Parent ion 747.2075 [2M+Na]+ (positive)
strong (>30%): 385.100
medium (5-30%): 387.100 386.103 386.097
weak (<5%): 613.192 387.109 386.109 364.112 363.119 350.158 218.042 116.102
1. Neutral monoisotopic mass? 362.1100
2. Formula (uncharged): C18H19FN2O3S
3. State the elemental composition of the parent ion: C36H38F2N4NaO6S2+
4. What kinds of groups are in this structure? amide; benzene ring; morpholine; thiophene; aryl fluoride
5. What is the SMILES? c1ccc(F)cc1C(=O)Nc1cc(C)c(C(=O)N2CCOC(C)C2)s1
6. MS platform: Bruker timsTOF Pro 2
7. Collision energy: 40 eV
8. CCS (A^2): 271.1
